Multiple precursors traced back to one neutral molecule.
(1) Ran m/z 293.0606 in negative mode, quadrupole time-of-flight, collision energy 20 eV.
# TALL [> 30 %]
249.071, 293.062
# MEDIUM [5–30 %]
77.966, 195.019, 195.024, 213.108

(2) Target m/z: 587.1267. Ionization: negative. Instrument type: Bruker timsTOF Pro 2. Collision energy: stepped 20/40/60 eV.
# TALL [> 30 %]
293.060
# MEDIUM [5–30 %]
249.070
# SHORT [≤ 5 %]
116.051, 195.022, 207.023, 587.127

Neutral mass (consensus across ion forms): 294.0679 from 293.0606 as [M-H]-; 294.0670 from 587.1267 as [2M-H]-
FORMULA	C13H14N2O4S
FRAGMENTS	from the [M-H]- precursor, 249.071 C12H13N2O2S-, 195.024 C8H7N2O2S-, 77.966 NO2S-
SMILES	O=C(O)C1CCN(S(=O)(=O)c2c[nH]c3ccccc23)C1
